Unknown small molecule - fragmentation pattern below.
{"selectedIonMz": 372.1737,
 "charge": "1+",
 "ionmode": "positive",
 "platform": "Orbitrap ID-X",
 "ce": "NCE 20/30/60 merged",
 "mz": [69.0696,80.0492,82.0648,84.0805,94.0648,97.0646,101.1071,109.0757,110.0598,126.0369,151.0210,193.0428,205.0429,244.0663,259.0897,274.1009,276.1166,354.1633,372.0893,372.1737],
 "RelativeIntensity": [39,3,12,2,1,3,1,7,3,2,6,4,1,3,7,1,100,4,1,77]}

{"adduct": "[M+H]+", "neutral_mass": "371.1667", "precursor_ion": "C20H26N3O2S+", "diagnostic_ions": "84.0805 = tetrahydropyridinium (piperidine type)", "formula": "C20H25N3O2S", "rdbe": "10", "groups": "amide; methoxy; benzene ring; piperidine", "smiles": "COc1ccccc1-c1nnc(C2CCN(C(=O)C3CCCC3)CC2)s1"}
